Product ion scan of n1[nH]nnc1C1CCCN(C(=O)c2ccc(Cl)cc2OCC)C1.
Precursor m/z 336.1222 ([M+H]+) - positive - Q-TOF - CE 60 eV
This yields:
154.990,1.00 <C7H4ClO2+>;99.000,0.59 <C5H4Cl+>;126.995,0.34 <C6H4ClO+>;91.055,0.17 <C7H7+>;165.011,0.11 <C9H6ClO+>;72.985,0.10;120.058,0.08;102.047,0.05 <C8H6+>
119.050,0.04 <C8H7O+>;101.039,0.03 <C8H5+>;155.027,0.03 <C8H8ClO+>;137.016,0.03 <C8H6Cl+>
Collision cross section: 177.0
